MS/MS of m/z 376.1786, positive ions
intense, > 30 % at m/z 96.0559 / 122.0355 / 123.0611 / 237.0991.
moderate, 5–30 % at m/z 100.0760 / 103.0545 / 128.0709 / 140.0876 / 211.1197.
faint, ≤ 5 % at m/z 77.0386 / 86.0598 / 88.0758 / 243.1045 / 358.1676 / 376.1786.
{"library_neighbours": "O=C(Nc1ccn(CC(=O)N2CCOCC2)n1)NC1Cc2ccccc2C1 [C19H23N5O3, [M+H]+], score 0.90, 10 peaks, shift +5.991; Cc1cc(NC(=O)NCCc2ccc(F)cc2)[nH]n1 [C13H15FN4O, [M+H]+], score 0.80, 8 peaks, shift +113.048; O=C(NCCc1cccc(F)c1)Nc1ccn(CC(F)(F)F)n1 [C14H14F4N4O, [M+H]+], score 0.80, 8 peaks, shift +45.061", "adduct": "[M+H]+", "formula": "C18H22FN5O3", "rdbe": "10", "smiles": "c1(NC(=O)NCCc2cccc(F)c2)ccn(CC(=O)N2CCOCC2)n1", "name": "1-[2-(3-fluorophenyl)ethyl]-3-{1-[2-(morpholin-4-yl)-2-oxoethyl]-1H-pyrazol-3-yl}urea", "instrument": "Bruker timsTOF Pro 2", "collision_energy": "40 eV", "ccs": "193.1"}
